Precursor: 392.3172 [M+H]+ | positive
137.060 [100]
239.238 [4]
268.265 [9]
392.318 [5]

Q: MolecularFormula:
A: C24H41NO3
Q: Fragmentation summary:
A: 268.265 C17H34NO+, 239.238 C16H31O+, 137.060 C8H9O2+
Q: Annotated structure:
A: CCCCCCCCCCCCCCCC(=O)NCc1ccc(O)c(OC)c1
Q: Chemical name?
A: Palvanil
Q: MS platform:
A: Orbitrap ID-X
Q: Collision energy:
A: NCE 15
